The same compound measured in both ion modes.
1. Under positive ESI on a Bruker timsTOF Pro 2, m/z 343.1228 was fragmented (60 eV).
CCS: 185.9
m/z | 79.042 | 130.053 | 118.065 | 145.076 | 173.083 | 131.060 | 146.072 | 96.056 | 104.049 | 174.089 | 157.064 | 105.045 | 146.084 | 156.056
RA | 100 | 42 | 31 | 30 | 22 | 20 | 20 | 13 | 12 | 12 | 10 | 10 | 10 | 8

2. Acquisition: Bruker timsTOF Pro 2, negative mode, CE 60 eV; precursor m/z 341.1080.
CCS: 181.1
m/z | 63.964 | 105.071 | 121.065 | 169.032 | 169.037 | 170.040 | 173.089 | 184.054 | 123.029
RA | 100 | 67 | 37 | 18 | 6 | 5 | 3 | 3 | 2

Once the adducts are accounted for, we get 342.1155 from 343.1228 as [M+H]+, 342.1153 from 341.1080 as [M-H]-.
1. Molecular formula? C17H18N4O2S
2. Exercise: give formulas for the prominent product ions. from the [M+H]+ precursor, 173.083 C9H9N4+, 156.056 C9H6N3+, 146.072 C8H8N3+, 96.056 C4H6N3+, 79.042 C5H5N+
3. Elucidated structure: Cc1ccc(C)c(S(=O)(=O)Nc2[nH]nc(-c3ccncc3)c2C)c1
